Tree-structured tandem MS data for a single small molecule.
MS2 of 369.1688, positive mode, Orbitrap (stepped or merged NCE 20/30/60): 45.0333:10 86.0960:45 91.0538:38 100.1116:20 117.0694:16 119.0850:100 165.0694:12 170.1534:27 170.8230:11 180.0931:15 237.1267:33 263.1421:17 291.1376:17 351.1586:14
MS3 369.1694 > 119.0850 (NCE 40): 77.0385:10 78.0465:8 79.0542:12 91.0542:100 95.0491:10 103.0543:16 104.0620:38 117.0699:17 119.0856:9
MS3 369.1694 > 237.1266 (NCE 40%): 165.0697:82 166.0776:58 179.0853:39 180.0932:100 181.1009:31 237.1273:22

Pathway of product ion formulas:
C22H25O5+ -(C13H14O5)-> C9H11+
C22H25O5+ -(C5H8O4)-> C17H17O+
How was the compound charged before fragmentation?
[M+H-H2O]+
Formula:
C22H26O6
Compound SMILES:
CCc1ccc(Cc2ccc3c(c2)C2(OC3)OC(CO)C(O)C(O)C2O)cc1
Name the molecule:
Tofogliflozin
